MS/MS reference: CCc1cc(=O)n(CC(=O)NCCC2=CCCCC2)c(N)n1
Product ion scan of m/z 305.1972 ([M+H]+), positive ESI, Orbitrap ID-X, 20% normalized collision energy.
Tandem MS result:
[126.127]=19 C8H16N+, [151.075]=25, [180.077]=100 C8H10N3O2+
